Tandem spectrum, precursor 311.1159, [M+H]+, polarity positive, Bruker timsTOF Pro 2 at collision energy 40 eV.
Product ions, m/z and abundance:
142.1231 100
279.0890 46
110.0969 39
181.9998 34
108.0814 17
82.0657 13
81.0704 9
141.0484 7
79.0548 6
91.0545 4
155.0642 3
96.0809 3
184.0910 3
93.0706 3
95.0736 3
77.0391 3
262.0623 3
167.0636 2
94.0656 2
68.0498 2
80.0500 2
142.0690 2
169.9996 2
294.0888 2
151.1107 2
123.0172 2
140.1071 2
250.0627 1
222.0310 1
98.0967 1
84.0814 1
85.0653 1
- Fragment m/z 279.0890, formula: C10H14F3N4S+
- Which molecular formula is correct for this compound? C11H17F3N4OS
- Which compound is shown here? N-{[4-(methoxymethyl)piperidin-4-yl]methyl}-5-(trifluoromethyl)-1,3,4-thiadiazol-2-amine
- Structure, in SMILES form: C(Nc1nnc(C(F)(F)F)s1)C1(COC)CCNCC1
